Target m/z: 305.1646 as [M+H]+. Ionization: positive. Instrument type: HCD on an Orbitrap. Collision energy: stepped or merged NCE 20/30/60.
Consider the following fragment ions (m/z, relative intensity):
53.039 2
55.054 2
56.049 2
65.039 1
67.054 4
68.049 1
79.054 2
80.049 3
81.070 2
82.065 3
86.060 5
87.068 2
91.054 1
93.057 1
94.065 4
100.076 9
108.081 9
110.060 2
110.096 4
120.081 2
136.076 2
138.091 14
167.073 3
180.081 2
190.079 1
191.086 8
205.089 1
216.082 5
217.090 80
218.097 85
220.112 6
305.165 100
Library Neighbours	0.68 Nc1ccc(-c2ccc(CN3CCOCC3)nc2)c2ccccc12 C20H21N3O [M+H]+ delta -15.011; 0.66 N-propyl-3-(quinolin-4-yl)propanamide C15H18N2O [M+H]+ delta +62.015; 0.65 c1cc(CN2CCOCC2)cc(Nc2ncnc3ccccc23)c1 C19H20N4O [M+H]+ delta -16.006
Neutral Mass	304.1576
Formula	C20H20N2O
Diagnostic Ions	100.076 = methylene-morpholinium
Groups	tertiary amine; benzene ring; indole; morpholine; alkyne
Smiles	C(C#CCN1CCOCC1)n1c2ccccc2c2ccccc21
